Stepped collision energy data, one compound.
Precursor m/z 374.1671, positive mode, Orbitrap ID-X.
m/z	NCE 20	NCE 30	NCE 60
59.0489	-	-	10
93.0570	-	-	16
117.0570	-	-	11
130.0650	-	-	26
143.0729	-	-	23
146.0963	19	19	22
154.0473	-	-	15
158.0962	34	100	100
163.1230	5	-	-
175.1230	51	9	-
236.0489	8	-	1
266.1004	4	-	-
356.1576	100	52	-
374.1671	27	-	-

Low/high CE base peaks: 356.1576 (C17H21F3N3O2+) / 158.0962 (C11H12N+).
Adduct: [M+H]+. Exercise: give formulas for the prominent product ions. 356.1576 C17H21F3N3O2+; 175.1230 C11H15N2+; 158.0962 C11H12N+; 154.0473 C5H7F3NO+; 146.0963 C10H12N+; 143.0729 C10H9N+; 130.0650 C9H8N+; 117.0570 C8H7N+. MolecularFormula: C17H22F3N3O3. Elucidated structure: CC(C)(NC(=O)C(F)(F)F)C(=O)N1CCC(O)(Cc2ccccn2)CC1.
